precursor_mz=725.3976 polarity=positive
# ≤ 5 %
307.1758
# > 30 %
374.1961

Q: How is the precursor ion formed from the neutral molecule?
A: [2M+Na]+
Q: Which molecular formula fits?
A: C20H25N5O
Q: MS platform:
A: Bruker timsTOF Pro 2
Q: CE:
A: 20/40/60 eV combined
